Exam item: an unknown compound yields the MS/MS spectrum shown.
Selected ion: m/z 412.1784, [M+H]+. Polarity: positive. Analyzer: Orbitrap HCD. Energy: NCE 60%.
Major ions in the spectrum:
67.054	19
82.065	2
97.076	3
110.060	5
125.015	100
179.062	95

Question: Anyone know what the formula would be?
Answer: C23H26ClN3O2
Question: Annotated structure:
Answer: Cc1cc(C)n(C(CNC(=O)C2(c3ccc(Cl)cc3)CCCC2)c2ccco2)n1
